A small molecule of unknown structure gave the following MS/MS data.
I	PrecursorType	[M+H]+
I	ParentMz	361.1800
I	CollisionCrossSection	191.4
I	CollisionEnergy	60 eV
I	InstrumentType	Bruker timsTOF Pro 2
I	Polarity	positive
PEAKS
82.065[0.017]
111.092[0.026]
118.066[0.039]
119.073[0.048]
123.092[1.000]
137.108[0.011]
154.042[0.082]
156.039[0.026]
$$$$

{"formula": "C19H25ClN4O", "smiles": "Cc1nn(C)c(C)c1CCC(=O)N1CCN(c2ccccc2Cl)CC1"}
